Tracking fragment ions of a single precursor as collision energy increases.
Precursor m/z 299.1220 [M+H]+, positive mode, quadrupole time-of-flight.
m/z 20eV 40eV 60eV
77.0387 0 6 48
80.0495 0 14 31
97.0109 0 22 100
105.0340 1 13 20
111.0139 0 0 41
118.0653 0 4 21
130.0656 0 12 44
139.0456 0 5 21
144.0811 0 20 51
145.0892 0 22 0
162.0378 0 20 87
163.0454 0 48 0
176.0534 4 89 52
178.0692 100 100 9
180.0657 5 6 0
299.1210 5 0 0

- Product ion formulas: 178.0692 C10H12NS+, 176.0534 C10H10NS+, 163.0454 C9H9NS+, 162.0378 C9H8NS+, 145.0892 C10H11N+, 144.0811 C10H10N+, 139.0456 C7H9NS+, 130.0656 C9H8N+
- Formula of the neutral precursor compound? C17H18N2OS
- What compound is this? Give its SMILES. O=C(NC(c1nc(C2CC2)cs1)C1CC1)c1ccccc1
